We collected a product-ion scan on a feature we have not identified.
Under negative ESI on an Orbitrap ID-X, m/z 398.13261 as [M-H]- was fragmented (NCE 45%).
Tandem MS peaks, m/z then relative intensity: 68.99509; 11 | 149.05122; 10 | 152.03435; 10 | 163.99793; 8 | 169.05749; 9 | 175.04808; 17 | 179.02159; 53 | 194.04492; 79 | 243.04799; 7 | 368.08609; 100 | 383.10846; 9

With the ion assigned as [M-H]-, the free molecule has mass 398.13261 + 1.0073 = 399.1399.
Within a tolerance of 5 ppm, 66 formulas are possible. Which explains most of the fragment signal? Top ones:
C14H19F2N9OS -0.6 ppm, 65%
C16H22F5N3OS -1.2 ppm, 66%
C18H20F3N3O4 -1.8 ppm, 98%
C10H22ClF4N7O3 -2.5 ppm, 80%
Looks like C18H20F3N3O4 is the answer: fragments fit, -1.8 ppm, RDBE 9.
What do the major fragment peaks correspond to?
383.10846 C17H16F3N3O4-, loss of a methyl radical (CH3)
368.08609 C16H13F3N3O4-, loss of C2H6
194.04492 C9H8NO4-, loss of C9H11F3N2
175.04808 C7H6F3N2-, loss of C11H13NO4
169.05749 C8H7F2N2-, loss of C10H12FNO4
149.05122 C8H6FN2-, loss of C10H13F2NO4
68.99509 CF3-, loss of C17H19N3O4
Bond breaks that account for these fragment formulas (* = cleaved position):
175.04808 *n1nc(C(F)(F)F)c2c1CCC2
68.99509 *C(F)(F)F
The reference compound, COc1cc(NC(=O)Cn2nc(C(F)(F)F)c3c2CCC3)cc(OC)c1OC, has the formula C18H20F3N3O4.
